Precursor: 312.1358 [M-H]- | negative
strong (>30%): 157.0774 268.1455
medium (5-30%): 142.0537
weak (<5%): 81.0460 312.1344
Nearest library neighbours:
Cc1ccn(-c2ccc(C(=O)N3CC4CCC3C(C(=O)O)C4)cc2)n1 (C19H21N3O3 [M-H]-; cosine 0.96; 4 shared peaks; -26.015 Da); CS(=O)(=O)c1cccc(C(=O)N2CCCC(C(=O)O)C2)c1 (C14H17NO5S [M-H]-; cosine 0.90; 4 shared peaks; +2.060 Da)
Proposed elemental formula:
C17H19N3O3
Major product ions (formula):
268.1455 C16H18N3O-; 157.0774 C10H9N2-; 142.0537 C9H6N2-
Which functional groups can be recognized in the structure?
carboxylic acid; amide; benzene ring; pyrrolidine; pyrazole
Which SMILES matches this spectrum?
Cc1ccn(-c2ccc(C(=O)N3CCCC3CC(=O)O)cc2)n1
Can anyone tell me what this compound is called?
2-[(2S)-1-[4-(3-methyl-1H-pyrazol-1-yl)benzoyl]pyrrolidin-2-yl]acetic acid
Instrument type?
Bruker timsTOF Pro 2
Which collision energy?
20/40/60 eV combined
Collision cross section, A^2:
188.2
